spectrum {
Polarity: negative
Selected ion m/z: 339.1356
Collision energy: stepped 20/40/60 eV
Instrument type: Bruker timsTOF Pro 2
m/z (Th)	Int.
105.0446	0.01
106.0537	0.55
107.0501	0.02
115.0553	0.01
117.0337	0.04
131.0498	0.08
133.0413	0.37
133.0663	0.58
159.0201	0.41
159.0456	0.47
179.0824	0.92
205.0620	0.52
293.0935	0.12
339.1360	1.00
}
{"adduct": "[M-H]-", "fragments": "293.0935 C17H13N2O3-; 205.0620 C10H9N2O3-; 179.0824 C9H11N2O2-; 159.0456 C10H7O2-; 159.0201 C8H3N2O2-; 133.0663 C9H9O-; 133.0413 C7H5N2O-; 106.0537 C6H6N2-", "formula": "C19H20N2O4", "rdbe": "11", "smiles": "N(C(=O)OCC)c1ccc(NC(=O)C2CCOc3ccccc32)cc1", "name": "ethyl N-[4-(3,4-dihydro-2H-1-benzopyran-4-amido)phenyl]carbamate"}
